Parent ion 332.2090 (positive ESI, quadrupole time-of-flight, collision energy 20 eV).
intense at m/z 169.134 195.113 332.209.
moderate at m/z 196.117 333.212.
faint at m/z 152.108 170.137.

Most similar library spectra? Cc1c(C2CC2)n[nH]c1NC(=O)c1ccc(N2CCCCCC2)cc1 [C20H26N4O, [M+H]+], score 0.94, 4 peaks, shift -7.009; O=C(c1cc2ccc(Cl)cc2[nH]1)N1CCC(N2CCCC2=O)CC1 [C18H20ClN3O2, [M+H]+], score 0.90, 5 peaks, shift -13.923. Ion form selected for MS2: [M+H]+. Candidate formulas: C9H27ClFN9O (+1.8 ppm), C17H25N5O2 (+2.7 ppm), C16H30ClN3O2 (-2.8 ppm), C12H26ClN9 (+5.3 ppm); 16 CHNOPSFCl formulas within 10 ppm. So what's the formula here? C17H25N5O2. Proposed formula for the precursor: C17H26N5O2+. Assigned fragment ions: 195.113 C10H15N2O2+; 169.134 C9H17N2O+. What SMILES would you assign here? CN1CCC2(CCN(C(=O)NC3CCc4[nH]ncc4C3)CC2)C1=O.
